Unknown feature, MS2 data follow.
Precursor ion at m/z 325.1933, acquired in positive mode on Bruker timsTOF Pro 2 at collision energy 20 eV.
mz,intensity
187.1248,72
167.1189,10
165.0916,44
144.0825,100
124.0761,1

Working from [M+H]+: M = 325.1933 - 1.0073 = 324.1860 Da.
Mass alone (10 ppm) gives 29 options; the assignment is C17H25FN2O3, error +3.4 ppm, RDBE 6.
Consistent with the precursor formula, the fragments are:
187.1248 C9H16FN2O+, loss of C8H10O2
144.0825 C7H11FNO+, loss of C10H15NO2
Substructure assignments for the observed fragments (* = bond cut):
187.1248 *C(C)NC(=O)N1CCCC(C)(F)C1
144.0825 *C(=O)N1CCCC(C)(F)C1
Hence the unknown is COc1ccc(C(C)NC(=O)N2CCCC(C)(F)C2)c(OC)c1, corresponding to C17H25FN2O3.
